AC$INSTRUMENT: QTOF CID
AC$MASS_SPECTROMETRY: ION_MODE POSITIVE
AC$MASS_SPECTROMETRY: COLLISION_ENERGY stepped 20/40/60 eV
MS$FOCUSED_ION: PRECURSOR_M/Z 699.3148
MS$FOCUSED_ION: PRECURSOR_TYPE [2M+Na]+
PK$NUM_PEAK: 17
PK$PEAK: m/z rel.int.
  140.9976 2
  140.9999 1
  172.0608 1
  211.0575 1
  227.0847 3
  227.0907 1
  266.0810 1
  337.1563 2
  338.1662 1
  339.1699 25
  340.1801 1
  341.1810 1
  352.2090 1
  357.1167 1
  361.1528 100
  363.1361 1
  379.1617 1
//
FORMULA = C20H22N2O3
SMILES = CCN(CC)C(=O)c1ccc(NC(=O)C2Cc3ccccc3O2)cc1
NAME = N-[4-(diethylcarbamoyl)phenyl]-2,3-dihydro-1-benzofuran-2-carboxamide
